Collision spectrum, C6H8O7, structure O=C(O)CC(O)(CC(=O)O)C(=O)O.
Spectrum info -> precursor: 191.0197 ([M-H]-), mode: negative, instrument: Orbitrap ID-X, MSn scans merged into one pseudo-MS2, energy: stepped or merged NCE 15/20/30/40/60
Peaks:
41.0030 : 8 [C2HO-]
44.9979 : 3 [CHO2-]
57.0342 : 8 [C3H5O-]
67.0187 : 43 [C4H3O-]
85.0292 : 29 [C4H5O2-]
87.0085 : 47 [C3H3O3-]
111.0085 : 100 [C5H3O3-]
129.0190 : 8 [C5H5O4-]
191.0193 : 16 [C6H7O7-]
